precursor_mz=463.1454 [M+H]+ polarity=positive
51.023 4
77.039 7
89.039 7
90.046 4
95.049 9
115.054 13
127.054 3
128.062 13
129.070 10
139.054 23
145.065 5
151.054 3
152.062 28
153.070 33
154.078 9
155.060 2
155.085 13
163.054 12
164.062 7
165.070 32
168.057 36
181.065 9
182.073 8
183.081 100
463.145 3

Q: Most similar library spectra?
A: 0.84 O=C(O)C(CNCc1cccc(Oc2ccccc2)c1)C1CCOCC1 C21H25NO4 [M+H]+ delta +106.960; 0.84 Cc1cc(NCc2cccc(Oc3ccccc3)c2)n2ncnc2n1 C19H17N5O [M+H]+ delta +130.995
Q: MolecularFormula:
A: C21H20F6N2O3
Q: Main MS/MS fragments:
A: 183.081 C13H11O+, 168.057 C12H8O+, 165.070 C13H9+, 155.085 C12H11+, 153.070 C12H9+, 152.062 C12H8+, 139.054 C11H7+, 115.054 C9H7+
Q: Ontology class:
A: Benzene and substituted derivatives / Diphenylethers
Q: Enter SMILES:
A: O=C(OC(C(F)(F)F)C(F)(F)F)N1CCN(Cc2cccc(Oc3ccccc3)c2)CC1
Q: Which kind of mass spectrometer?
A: Orbitrap ID-X, MSn scans merged into one pseudo-MS2
Q: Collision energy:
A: merged NCE 20/30/40/60
